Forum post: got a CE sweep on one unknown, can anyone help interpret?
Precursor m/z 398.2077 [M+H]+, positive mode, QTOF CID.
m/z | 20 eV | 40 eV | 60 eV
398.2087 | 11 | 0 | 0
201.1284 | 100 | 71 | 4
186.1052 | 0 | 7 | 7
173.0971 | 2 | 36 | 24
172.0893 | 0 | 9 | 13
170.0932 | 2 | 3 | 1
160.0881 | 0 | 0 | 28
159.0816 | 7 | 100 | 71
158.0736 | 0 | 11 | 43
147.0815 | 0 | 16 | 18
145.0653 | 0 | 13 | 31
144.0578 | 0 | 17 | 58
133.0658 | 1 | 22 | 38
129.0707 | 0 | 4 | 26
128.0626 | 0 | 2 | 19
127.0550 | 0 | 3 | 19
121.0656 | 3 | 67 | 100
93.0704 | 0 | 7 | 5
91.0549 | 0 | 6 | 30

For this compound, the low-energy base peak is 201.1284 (C14H17O+) and the high-energy base peak is 121.0656 (C8H9O+).
1. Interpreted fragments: 201.1284 C14H17O+; 173.0971 C12H13O+; 159.0816 C11H11O+; 147.0815 C10H11O+; 145.0653 C10H9O+; 144.0578 C8H6N3+; 133.0658 C9H9O+; 129.0707 C10H9+
2. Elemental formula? C22H27N3O4
3. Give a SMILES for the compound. COc1ccc(C2(C(=O)N3CCOC(c4nnc(C)o4)C3)CC3(CCC3)C2)cc1
